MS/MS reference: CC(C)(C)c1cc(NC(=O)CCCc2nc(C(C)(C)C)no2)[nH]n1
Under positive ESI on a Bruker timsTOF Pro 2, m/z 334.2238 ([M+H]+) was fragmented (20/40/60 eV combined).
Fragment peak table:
over 30%: 140.1187 195.1134 334.2244
5 to 30%: 84.0559 139.0505 176.1186 236.1385
up to 5%: 125.0949 161.0946 194.1290 208.1445 316.2142
CCS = 186.8
